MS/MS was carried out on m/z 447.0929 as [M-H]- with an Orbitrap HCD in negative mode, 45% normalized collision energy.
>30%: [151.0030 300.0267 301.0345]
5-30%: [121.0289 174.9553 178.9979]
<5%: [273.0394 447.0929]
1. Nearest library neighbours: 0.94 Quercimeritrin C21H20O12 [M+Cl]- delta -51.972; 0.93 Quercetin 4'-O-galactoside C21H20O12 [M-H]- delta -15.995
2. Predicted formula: C21H20O11
3. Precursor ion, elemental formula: C21H19O11-
4. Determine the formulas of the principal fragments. 301.0345 C15H9O7-; 300.0267 C15H8O7-; 273.0394 C14H9O6-; 151.0030 C7H3O4-
5. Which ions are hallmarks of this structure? 151.0030 = flavonoid A-ring RDA ion (1,3A-)
6. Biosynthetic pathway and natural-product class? Shikimates and Phenylpropanoids; Flavonoids
7. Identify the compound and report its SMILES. CC1OC(Oc2cc(O)c3c(=O)c(O)c(-c4ccc(O)c(O)c4)oc3c2)C(O)C(O)C1O
8. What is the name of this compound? Vincetoxicoside B
9. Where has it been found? Hypericum japonicum, Arabidopsis thaliana
